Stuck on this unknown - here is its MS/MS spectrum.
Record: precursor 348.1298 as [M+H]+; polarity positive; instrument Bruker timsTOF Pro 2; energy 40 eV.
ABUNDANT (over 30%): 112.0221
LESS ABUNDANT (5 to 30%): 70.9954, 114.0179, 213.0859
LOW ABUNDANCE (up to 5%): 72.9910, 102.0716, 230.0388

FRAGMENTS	213.0859 C10H14FN2S+, 112.0221 C5H6NS+
FORMULA	C16H18FN5OS
RDBE	10
SMILES	Cc1nc(CN2CC(F)CC2CNC(=O)c2cc(C#N)c[nH]2)cs1
